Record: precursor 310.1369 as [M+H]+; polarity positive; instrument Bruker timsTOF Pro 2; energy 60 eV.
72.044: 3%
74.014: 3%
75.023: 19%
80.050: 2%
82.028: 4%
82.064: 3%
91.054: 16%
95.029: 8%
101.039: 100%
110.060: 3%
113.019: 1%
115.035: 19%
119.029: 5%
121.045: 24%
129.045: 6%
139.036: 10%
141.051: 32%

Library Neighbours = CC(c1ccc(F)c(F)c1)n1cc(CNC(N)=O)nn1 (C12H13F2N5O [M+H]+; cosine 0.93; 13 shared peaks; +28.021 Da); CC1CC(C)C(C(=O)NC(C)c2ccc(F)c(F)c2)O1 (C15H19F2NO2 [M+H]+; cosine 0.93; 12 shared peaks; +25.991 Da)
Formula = C15H17F2N3O2
Fragments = 141.051 C8H7F2+, 139.036 C8H5F2+, 121.045 C8H6F+, 115.035 C6H5F2+, 101.039 C8H5+, 95.029 C6H4F+, 91.054 C7H7+, 75.023 C6H3+
Smiles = CCc1cc(CNC(=O)NC(C)c2ccc(F)c(F)c2)on1
